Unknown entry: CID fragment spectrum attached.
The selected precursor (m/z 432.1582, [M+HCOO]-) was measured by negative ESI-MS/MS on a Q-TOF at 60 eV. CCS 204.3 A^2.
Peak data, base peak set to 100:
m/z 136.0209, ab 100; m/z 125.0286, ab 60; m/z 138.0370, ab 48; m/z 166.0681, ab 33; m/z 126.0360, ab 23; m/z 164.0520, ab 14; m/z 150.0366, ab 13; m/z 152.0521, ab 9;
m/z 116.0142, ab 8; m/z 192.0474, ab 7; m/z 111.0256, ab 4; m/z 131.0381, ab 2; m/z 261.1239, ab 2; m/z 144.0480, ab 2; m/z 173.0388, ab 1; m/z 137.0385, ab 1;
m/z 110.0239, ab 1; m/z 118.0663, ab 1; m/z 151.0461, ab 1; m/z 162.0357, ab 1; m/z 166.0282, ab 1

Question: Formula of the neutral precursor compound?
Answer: C20H22FN3O4
Question: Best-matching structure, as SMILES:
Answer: N1(C(=O)c2ccco2)CCC(NC(=O)CN2CCOc3cc(F)ccc32)CC1
